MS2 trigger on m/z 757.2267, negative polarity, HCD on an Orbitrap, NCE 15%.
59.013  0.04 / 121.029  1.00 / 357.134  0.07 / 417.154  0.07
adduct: [M+Cl]-
formula: C38H42O14
diagnostic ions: 59.013 = acetate or sugar cross-ring ion
class: Organic acids and derivatives / Carboxylic acids and derivatives
smiles: C=C1C(OC(=O)c2ccccc2)C(O)C(=O)C(C)(C)C2OC2C(C)C(=O)C2(OC(C)=O)C(C1OC(=O)c1ccccc1)C(OC(C)=O)C(C)(O)C2O
name: Kansuinine B
